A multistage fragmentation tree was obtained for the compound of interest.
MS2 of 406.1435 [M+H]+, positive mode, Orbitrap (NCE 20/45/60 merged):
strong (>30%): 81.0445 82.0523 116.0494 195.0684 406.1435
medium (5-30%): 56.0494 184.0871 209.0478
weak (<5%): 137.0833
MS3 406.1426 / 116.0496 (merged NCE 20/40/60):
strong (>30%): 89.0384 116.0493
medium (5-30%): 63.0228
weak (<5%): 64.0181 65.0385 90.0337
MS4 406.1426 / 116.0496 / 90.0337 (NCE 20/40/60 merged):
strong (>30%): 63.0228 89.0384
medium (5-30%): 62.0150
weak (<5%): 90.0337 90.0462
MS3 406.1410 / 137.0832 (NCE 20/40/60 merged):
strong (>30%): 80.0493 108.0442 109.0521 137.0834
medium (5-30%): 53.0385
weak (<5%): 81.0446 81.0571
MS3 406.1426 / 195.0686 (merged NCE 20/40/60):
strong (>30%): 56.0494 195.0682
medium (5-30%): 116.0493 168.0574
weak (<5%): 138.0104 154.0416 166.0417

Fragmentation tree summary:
C22H21ClN5O+, minus C14H15ClN4O gives C8H6N+, minus C2H2 gives C6H4N+
C22H21ClN5O+, minus C12H9N3O gives C10H12ClN2+
Molecular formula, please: C22H20ClN5O
Annotation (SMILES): N#Cc1ccc(Cn2cncc2CN2CCN(c3cccc(Cl)c3)C(=O)C2)cc1
